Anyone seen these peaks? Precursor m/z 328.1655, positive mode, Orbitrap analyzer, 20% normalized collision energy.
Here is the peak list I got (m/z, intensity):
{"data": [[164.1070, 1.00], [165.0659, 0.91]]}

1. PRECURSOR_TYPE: [M+H]+
2. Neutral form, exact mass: 327.1583
3. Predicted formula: C18H21N3O3
4. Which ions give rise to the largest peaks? 165.0659 C8H9N2O2+, 164.1070 C10H14NO+
5. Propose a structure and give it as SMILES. COc1cccc2c1CCN(C(=O)Nc1c(C)ccn(C)c1=O)C2
6. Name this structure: N-(1,4-dimethyl-2-oxo-1,2-dihydropyridin-3-yl)-5-methoxy-1,2,3,4-tetrahydroisoquinoline-2-carboxamide
